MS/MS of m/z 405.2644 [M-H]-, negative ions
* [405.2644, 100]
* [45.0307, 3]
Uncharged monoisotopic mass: 406.2719. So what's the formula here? C24H38O5. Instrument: Orbitrap ID-X. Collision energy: 20% (normalized).
